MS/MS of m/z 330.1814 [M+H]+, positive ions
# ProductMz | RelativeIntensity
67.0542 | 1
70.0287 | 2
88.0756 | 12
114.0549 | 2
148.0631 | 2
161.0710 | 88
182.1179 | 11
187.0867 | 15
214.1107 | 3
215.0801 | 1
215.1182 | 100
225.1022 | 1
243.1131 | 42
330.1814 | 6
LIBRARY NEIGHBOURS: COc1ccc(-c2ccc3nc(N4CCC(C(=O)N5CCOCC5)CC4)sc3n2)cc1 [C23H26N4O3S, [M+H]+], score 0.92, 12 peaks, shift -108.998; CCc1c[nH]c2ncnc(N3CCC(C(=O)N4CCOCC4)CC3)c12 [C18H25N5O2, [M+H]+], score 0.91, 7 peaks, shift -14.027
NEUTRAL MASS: 329.1739
CANDIDATE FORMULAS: C9H25FN7O3P (+0.2 ppm), C18H23N3O3 (+0.6 ppm), C13H26F3N3OS (-2.3 ppm), C15H27ClF3NO (+2.4 ppm), C15H30ClF2NS (-4.3 ppm); 17 CHNOPSFCl formulas within 5 ppm
FORMULA: C18H23N3O3
FRAGMENTS: 243.1131 C14H15N2O2+, 215.1182 C13H15N2O+, 161.0710 C9H9N2O+
GROUPS: amide; benzene ring; piperidine; morpholine
SMILES: Cc1ccc2oc(N3CCC(C(=O)N4CCOCC4)CC3)nc2c1
INSTRUMENT: Orbitrap ID-X
COLLISION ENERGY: NCE 45%
